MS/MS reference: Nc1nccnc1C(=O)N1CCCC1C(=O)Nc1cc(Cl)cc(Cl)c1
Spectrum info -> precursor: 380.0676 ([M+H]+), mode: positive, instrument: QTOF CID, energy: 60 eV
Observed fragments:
122.036:12[C5H4N3O+] 103.055:2 96.056:6[C4H6N3+] 94.041:100[C4H4N3+] 70.066:2[C4H8N+] 67.030:2
CCS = 188.8
